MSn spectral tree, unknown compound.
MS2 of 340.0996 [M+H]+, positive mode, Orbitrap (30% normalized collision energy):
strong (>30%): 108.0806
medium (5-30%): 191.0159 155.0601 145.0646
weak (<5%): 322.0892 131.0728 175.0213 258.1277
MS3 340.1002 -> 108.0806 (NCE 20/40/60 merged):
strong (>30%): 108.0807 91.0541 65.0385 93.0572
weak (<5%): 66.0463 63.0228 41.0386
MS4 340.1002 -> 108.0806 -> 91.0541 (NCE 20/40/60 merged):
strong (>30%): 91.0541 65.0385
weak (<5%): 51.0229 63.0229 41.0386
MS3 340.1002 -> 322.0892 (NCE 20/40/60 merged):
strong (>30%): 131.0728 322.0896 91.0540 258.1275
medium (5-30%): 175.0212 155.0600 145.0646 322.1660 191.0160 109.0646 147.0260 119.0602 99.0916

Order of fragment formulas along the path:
C19H18NO3S+ -(C12H8O3S)-> C7H10N+ -(H3N)-> C7H7+
C19H18NO3S+ -(H2O)-> C19H16NO2S+
Q: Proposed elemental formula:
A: C19H17NO3S
Q: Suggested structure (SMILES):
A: Cc1cccc(NC(=O)CS(=O)(=O)c2ccc3ccccc3c2)c1
